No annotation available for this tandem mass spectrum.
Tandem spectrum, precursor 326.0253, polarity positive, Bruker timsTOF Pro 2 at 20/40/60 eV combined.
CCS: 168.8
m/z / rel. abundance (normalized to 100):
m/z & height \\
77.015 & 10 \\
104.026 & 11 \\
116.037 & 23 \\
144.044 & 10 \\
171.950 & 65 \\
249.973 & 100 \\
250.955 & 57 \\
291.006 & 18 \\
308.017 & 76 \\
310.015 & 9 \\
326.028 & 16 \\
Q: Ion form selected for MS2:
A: [M+H]+
Q: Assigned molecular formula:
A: C11H12BrN5O2
Q: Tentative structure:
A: CC(CO)NC(=O)c1ccc(-n2cc(Br)cn2)nn1
